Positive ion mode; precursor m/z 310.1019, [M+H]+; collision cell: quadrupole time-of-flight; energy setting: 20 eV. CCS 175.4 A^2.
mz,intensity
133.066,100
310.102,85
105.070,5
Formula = C17H15N3OS
Smiles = Cc1ccc(C)c(C(=O)Nc2nc(-c3ccccc3)ns2)c1
